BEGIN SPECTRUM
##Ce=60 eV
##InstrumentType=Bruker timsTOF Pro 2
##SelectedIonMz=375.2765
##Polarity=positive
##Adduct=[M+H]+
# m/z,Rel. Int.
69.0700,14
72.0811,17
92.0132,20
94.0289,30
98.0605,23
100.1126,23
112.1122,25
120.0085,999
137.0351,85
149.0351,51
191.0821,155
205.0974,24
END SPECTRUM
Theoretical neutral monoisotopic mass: 374.2682. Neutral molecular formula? C21H34N4O2. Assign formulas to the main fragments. 191.0821 C10H11N2O2+; 137.0351 C6H5N2O2+; 120.0085 C6H2NO2+. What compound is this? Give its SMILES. CC1CCN(C(CNC(=O)c2c[nH]c(C(=O)N3CCCC3)c2)C(C)C)CC1.
